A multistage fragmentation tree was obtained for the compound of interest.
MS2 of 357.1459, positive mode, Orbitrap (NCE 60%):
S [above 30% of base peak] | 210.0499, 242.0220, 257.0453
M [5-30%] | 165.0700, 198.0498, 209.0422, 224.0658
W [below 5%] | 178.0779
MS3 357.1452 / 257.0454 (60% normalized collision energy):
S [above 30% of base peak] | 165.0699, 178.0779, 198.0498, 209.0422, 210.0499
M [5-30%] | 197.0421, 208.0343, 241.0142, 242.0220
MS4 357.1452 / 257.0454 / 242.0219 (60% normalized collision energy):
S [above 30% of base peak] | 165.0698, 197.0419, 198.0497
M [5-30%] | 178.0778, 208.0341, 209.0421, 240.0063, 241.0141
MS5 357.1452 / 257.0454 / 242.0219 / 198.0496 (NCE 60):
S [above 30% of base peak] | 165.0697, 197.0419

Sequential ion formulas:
C20H25N2S2+, minus C5H12N2 gives C15H13S2+, minus CH3 gives C14H10S2+, minus CS gives C13H10S+
adduct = [M+H]+
formula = C20H24N2S2
smiles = CSc1ccc2c(c1)C(N1CCN(C)CC1)Cc1ccccc1S2
name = methiothepin
